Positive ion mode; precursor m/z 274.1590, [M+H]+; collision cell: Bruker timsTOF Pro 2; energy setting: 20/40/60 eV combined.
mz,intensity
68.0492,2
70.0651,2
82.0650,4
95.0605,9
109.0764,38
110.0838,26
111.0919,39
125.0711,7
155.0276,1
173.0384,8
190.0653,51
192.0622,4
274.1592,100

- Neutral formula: C12H23N3O2S
- Please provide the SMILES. Cc1nn(C)c(C)c1S(=O)(=O)NC(C)C(C)(C)C
- So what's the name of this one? N-(3,3-dimethylbutan-2-yl)-1,3,5-trimethyl-1H-pyrazole-4-sulfonamide
